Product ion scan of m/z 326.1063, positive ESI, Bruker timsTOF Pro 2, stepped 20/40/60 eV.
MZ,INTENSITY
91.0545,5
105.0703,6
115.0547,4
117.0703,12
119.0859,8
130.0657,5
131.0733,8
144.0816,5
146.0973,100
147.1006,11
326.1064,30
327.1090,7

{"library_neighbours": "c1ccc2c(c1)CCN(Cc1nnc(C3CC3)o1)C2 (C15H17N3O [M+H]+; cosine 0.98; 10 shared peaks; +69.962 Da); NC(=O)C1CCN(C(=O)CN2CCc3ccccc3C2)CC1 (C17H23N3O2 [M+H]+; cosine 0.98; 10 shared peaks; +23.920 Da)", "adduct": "[M+H]+", "formula": "C18H16ClN3O", "fragments": "146.0973 C10H12N+, 131.0733 C9H9N+, 119.0859 C9H11+, 117.0703 C9H9+, 105.0703 C8H9+", "groups": "tertiary amine, benzene ring, pyrimidine, aryl chloride", "smiles": "O=c1[nH]c(CN2CCc3ccccc3C2)nc2cc(Cl)ccc12"}
